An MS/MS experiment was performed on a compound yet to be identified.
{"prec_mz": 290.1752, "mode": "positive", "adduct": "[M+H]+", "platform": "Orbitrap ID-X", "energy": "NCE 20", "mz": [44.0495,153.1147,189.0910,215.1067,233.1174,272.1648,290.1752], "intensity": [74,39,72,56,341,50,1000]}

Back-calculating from [M+H]+, 290.1752 - 1.0073 yields a neutral mass of 289.1679 Da.
The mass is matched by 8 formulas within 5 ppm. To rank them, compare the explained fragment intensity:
C17H23NO3 +0.4 ppm, 100%
C7H21F2N7O3 +1.8 ppm, 100%
C10H23N7OS -1.9 ppm, 80%
C15H25F2NS +1.2 ppm, 66%
C11H24N5O2P +4.0 ppm, 38%
Parsimony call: C17H23NO3 (+0.4 ppm, RDBE 7) beats C7H21F2N7O3, which covers the fragments equally but needs more heteroatom kinds.
Fragment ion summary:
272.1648 C17H22NO2+, loss of water (H2O)
233.1174 C14H17O3+, loss of C3H7N
215.1067 C14H15O2+, loss of C3H9NO
189.0910 C12H13O2+, loss of C5H11NO
153.1147 C9H15NO+, loss of C8H9O2
44.0495 C2H6N+, loss of C15H18O3
Candidate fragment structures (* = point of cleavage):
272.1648 *C1CCC23CCN(C)Cc4ccc(OC)c(c42)OC3C1
The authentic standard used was Lycoramine, C17H23NO3, SMILES COc1ccc2c3c1OC1CC(O)CCC31CCN(C)C2.
Natural-product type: Alkaloids; Tyrosine alkaloids
